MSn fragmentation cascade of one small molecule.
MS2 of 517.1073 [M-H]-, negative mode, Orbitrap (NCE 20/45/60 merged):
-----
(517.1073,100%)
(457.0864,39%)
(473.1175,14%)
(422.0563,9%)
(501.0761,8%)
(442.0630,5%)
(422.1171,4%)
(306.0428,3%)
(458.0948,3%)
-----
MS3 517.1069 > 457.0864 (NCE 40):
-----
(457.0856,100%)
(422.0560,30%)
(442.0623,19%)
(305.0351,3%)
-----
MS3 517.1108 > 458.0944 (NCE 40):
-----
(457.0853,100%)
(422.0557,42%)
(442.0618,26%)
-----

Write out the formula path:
C27H19ClFN4O4- -(C2H4O2)-> C25H15ClFN4O2-
1. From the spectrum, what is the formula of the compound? C27H20ClFN4O4
2. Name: Alisertib
3. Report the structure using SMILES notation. COc1cc(Nc2ncc3c(n2)-c2ccc(Cl)cc2C(c2c(F)cccc2OC)=NC3)ccc1C(=O)O
